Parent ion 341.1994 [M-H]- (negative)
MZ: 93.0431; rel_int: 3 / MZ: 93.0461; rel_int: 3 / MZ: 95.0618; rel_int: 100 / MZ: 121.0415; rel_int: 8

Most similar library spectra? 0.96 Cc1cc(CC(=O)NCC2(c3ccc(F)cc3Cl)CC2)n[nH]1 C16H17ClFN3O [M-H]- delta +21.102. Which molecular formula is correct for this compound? C19H26N4O2. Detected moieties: amide; tertiary amine; benzene ring; pyrazole. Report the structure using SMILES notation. C(NC(=O)Cc1cc(C)[nH]n1)C1CN(Cc2ccccc2)CCCO1. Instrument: Bruker timsTOF Pro 2. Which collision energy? 40 eV. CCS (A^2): 193.6.
